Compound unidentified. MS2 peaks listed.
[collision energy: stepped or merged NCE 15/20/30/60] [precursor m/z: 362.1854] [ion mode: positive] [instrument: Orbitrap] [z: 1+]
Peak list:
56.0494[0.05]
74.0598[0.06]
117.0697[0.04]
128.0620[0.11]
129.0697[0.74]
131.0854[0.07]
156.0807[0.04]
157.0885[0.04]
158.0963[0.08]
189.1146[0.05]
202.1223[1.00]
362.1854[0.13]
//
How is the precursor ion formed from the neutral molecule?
[M+H]+
Empirical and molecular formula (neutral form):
C22H23N3O2
Output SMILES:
Cc1ccccc1-c1noc(CN2CCOC3(CCc4ccccc43)C2)n1
